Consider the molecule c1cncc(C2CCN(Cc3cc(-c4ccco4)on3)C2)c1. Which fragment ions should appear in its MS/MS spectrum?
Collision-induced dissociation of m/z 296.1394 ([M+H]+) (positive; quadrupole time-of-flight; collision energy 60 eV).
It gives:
strong (>30%): 117.0576 130.0654
medium (5-30%): 92.0497 93.0562 106.0653 120.0810 132.0809 161.1078
